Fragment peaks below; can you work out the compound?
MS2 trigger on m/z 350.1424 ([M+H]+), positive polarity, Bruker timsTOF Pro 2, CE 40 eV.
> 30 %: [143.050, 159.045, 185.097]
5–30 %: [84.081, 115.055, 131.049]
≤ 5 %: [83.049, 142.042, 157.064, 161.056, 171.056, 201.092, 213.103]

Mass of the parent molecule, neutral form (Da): 349.1348. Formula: C18H23NO4S. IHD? 8. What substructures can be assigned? sulfonamide, benzene ring. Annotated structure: CCCOc1ccc2cc(S(=O)(=O)NCC3CCCO3)ccc2c1.
